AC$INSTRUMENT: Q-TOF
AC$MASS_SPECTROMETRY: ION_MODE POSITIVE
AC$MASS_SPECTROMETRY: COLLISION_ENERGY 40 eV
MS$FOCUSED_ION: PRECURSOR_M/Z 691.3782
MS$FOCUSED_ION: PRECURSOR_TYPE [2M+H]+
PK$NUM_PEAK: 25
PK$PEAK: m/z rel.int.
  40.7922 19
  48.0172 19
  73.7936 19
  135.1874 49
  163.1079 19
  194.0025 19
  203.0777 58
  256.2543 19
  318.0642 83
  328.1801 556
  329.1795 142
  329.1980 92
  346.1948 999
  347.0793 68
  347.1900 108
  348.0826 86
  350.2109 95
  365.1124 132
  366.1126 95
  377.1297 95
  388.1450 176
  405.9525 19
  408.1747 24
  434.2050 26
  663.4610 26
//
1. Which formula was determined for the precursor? C38H49F2N6O4+
2. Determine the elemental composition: C19H24FN3O2
3. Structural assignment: CC(C)n1cc(C(=O)N2CCC(O)(Cc3cccc(F)c3)CC2)cn1
